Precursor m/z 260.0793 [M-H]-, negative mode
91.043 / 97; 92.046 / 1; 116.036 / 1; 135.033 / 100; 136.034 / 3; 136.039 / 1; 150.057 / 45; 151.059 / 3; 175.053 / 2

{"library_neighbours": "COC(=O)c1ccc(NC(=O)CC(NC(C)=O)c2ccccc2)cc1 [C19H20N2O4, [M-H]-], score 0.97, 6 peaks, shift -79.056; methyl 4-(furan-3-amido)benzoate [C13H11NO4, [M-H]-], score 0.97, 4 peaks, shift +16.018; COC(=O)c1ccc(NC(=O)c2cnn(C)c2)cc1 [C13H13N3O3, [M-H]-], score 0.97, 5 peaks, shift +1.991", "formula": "C11H11N5O3", "fragments": "150.057 C8H8NO2-, 91.043 C6H5N-", "name": "methyl 4-[2-(1H-1,2,3,4-tetrazol-1-yl)acetamido]benzoate", "smiles": "COC(=O)c1ccc(NC(=O)Cn2cnnn2)cc1", "instrument": "Bruker timsTOF Pro 2", "collision_energy": "40 eV", "ccs": "159.0"}
